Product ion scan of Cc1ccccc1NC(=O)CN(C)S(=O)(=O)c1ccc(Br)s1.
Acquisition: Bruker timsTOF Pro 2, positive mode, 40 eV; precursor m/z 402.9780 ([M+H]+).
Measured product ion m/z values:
106.065;3 = C7H8N+, 148.906;9, 160.906;16 = C4H2BrS+, 176.902;14, 224.868;100 = C4H2BrO2S2+, 267.910;10 = C6H7BrNO2S2+
